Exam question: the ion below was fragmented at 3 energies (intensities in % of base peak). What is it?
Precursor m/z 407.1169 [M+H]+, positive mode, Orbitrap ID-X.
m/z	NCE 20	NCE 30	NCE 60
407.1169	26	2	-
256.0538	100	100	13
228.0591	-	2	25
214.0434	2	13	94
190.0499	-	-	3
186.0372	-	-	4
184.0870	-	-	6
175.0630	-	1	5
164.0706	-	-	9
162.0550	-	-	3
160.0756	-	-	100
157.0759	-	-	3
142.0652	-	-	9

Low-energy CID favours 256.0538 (C13H10N3OS+), whereas high-energy CID favours 160.0756 (C10H10NO+).
Question: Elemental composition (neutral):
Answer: C21H18N4O3S
Question: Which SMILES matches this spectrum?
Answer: Cc1cc2nnc(SCC(=O)Nc3ccc4c(c3)OCCO4)n2c2ccccc12
